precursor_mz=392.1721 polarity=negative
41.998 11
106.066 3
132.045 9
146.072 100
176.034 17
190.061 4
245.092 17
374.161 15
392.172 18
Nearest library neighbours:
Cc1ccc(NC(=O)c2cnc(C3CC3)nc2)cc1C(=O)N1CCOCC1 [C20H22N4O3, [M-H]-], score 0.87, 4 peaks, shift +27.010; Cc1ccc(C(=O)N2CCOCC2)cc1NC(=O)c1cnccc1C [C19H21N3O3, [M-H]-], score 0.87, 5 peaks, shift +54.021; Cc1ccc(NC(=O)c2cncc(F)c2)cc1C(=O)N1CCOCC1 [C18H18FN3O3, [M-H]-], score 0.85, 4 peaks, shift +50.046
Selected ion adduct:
[M-H]-
Uncharged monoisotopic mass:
393.1801
Candidate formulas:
C21H23N5O3 (-1.8 ppm), C13H25ClFN9O2 (-2.5 ppm), C18H32FNO3S2 (-3.5 ppm), C15H28ClN5O5 (+3.8 ppm); 43 CHNOPSFCl formulas within 5 ppm
Based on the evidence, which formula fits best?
C21H23N5O3
Annotate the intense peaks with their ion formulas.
374.161 C21H20N5O2-, 245.092 C13H13N2O3-, 146.072 C8H8N3-, 132.045 C8H6NO-, 41.998 CNO-
Which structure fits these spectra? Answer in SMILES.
Cc1c(NC(=O)c2cnc3c(c2)c(C)nn3C)cccc1C(=O)N1CCOCC1
Instrument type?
Orbitrap ID-X
CE:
45% (normalized)
